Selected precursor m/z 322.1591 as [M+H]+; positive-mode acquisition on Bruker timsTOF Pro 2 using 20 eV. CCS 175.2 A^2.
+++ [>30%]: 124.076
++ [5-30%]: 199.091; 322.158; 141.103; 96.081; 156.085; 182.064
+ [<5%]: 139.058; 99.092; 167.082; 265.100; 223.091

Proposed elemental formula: C16H23N3O2S. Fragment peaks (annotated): 199.091 C9H15N2OS+; 141.103 C7H13N2O+; 124.076 C7H10NO+. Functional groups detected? lactam, urea, thiophene. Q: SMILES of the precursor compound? C1C(=O)N(C2CC2)CC1NC(=O)NCC(C)Cc1cccs1. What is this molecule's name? 3-(1-cyclopropyl-5-oxopyrrolidin-3-yl)-1-[2-methyl-3-(thiophen-2-yl)propyl]urea.
